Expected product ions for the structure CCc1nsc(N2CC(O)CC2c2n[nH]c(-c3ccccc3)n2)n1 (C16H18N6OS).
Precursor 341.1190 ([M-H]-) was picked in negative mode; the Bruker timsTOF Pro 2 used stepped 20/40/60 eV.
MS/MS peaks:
<MZ>341.118 323.108 236.093 212.082 200.083 184.088 182.072 172.088 170.072 170.039 157.064 128.029 116.049</MZ>
<height>92 6 3 9 19 3 5 11 100 3 10 5 2</height>
<label>"C16H17N6OS-" "C16H15N6S-" "" "C12H10N3O-" "C11H10N3O-" "C11H10N3-" "C11H8N3-" "C10H10N3-" "C10H8N3-" "C6H8N3OS-" "" "C4H6N3S-" ""</label>
CCS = 206.4
